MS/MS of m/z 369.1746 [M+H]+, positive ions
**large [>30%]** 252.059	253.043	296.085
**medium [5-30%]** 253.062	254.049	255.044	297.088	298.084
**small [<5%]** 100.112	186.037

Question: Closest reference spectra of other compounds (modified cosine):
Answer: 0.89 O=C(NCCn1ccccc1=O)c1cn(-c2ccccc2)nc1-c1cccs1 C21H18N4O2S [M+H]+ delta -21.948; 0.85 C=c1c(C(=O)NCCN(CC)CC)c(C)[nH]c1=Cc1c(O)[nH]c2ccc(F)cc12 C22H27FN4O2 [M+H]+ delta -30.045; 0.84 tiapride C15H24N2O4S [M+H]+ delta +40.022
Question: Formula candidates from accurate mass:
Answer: C12H26ClFN8S (-0.1 ppm), C20H24N4OS (+0.7 ppm), C10H22F2N10OS (+1.7 ppm), C19H28O5S (+4.3 ppm), C14H26ClF5N2O (+5.3 ppm); 68 CHNOPSFCl formulas within 10 ppm
Question: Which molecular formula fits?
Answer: C20H24N4OS
Question: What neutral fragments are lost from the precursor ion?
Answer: C4H11N (diethylamine) to 296.085
Question: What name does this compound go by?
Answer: N-[2-(diethylamino)ethyl]-1-phenyl-3-(thiophen-2-yl)-1H-pyrazole-4-carboxamide
Question: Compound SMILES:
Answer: CCN(CC)CCNC(=O)c1cn(-c2ccccc2)nc1-c1cccs1
Question: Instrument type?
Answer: Bruker timsTOF Pro 2
Question: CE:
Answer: 40 eV
Question: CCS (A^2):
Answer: 195.6
